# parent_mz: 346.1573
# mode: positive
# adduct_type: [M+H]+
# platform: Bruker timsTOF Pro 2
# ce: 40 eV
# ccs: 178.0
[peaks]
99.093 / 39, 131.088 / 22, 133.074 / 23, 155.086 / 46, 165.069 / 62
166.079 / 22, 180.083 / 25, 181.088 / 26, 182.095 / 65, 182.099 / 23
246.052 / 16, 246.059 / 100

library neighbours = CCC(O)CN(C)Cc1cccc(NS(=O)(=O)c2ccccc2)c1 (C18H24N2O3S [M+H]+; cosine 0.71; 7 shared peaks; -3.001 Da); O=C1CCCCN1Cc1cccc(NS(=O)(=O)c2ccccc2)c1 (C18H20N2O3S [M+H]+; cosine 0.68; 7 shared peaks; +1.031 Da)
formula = C18H23N3O2S
precursor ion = C18H24N3O2S+
fragments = 246.059 C13H12NO2S+, 133.074 C8H9N2+, 99.093 C5H11N2+
groups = tertiary amine, aniline nitrogen, sulfonamide, benzene ring, piperazine
smiles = CN1CCN(Cc2cccc(NS(=O)(=O)c3ccccc3)c2)CC1
name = N-{3-[(4-methylpiperazin-1-yl)methyl]phenyl}benzenesulfonamide
